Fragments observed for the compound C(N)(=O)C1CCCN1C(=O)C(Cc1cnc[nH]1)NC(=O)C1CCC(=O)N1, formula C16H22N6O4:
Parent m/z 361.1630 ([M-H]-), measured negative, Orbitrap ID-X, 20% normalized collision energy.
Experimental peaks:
Strong	203.093 [C10H11N4O-] / 247.082 [C11H11N4O3-]
Medium	132.056 [C7H6N3-] / 233.103 [C11H13N4O2-] / 263.114 [C12H15N4O3-] / 343.151 [C16H19N6O3-] / 361.162 [C16H21N6O4-]
Weak	108.056 [C5H6N3-] / 167.045 [C7H7N2O3-] / 189.114
